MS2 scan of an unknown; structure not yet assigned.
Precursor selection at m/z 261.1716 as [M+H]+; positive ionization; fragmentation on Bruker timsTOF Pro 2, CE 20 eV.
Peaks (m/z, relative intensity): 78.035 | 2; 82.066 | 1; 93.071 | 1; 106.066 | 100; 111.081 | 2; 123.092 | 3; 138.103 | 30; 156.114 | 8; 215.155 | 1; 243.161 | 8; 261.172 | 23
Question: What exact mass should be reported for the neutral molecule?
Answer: 260.1637
Question: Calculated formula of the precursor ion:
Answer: C14H21N4O+
Question: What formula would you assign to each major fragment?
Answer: 243.161 C14H19N4+, 138.103 C7H12N3+, 106.066 C7H8N+
Question: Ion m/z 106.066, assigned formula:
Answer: C7H8N+
Question: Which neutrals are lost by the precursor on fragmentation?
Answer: H2O (water) to 243.161
Question: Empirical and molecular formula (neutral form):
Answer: C14H20N4O
Question: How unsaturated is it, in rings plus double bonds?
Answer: 7
Question: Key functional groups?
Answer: alcohol; pyridine
Question: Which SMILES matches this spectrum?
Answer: c1ccnc(C(C)n2cc(CC(O)C(C)C)nn2)c1
